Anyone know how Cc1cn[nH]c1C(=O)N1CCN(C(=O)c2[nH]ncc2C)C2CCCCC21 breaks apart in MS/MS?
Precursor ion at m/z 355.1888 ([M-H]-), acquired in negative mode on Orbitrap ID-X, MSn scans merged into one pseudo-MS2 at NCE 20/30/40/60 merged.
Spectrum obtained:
strong (>30%): 247.1562 81.0458 204.1143 41.9984 54.0348 150.0671
medium (5-30%): 106.0411 124.0517 355.1888 125.0356
weak (<5%): 79.0301 247.1201
